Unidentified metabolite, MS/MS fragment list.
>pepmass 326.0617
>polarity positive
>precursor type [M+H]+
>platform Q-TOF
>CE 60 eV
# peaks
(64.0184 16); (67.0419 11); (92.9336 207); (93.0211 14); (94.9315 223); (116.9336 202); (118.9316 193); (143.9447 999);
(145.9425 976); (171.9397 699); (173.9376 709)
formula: C12H16BrN5O
name: 4-bromo-N-(3-ethyl-1H-1,2,4-triazol-5-yl)-1-(propan-2-yl)-1H-pyrrole-2-carboxamide
smiles: CCc1n[nH]c(NC(=O)c2cc(Br)cn2C(C)C)n1
